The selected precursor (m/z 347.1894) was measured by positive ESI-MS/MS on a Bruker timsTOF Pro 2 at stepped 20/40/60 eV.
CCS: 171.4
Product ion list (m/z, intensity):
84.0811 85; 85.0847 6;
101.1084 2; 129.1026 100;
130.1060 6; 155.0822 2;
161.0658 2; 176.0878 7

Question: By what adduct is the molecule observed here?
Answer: [M+H]+
Question: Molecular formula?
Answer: C18H23FN4O2
Question: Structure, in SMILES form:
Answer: Cn1cc(CCNC(=O)NC2CCCCNC2=O)c2ccc(F)cc21
Question: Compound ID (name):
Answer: 3-[2-(6-fluoro-1-methyl-1H-indol-3-yl)ethyl]-1-(2-oxoazepan-3-yl)urea
